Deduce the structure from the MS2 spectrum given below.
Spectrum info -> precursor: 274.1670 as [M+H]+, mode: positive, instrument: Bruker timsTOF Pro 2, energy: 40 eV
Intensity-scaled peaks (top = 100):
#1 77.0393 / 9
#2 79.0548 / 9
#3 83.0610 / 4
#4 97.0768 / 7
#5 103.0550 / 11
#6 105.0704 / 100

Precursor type [M+H]+; M(neutral) = 274.1670 - 1.0073 = 273.1597 Da.
10 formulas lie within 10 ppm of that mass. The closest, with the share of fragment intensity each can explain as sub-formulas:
C11H20FN5O2 -1.4 ppm, 100%
C14H19N5O +2.8 ppm, 100%
C12H24N3O2P -3.3 ppm, 92%
Tie-break: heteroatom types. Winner C14H19N5O (+2.8 ppm, RDBE 8); runner-up C11H20FN5O2 needs more element kinds.
Main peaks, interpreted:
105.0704 C8H9+, loss of C6H11N5O
103.0550 C8H7+, loss of C6H13N5O
79.0548 C6H7+, loss of C8H13N5O
77.0393 C6H5+, loss of C8H15N5O; phenyl
Structural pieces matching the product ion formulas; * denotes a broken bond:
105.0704 *C(C)c1ccccc1
103.0550 *C(C)c1ccccc1
79.0548 *c1ccccc1
77.0393 *c1ccccc1
Best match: CC(c1ccccc1)N(C)Cc1cn(CC(N)=O)nn1 [C14H19N5O]
